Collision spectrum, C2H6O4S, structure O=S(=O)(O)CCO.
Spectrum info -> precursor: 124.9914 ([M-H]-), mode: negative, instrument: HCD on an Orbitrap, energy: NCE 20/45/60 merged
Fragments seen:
**m (5–30 %)** 94.980 [CH3O3S-], 106.980 [C2H3O3S-]
**s (> 30 %)** 79.957 [O3S-], 124.991 [C2H5O4S-]
